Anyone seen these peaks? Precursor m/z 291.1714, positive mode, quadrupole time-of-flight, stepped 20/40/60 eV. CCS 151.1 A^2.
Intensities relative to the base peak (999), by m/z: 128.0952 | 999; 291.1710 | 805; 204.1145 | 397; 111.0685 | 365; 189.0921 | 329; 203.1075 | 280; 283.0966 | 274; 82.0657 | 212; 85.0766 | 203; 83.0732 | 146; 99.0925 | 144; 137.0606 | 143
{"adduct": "[M+H]+", "neutral_mass": "290.1630", "formula": "C16H22N2O3", "groups": "amide, methoxy, primary amine, benzene ring, pyrrolidine", "smiles": "CC=Cc1ccc(OCC(=O)N2CCC(N)C2)c(OC)c1", "name": "1-[(3R)-3-aminopyrrolidin-1-yl]-2-[2-methoxy-4-(prop-1-en-1-yl)phenoxy]ethan-1-one"}
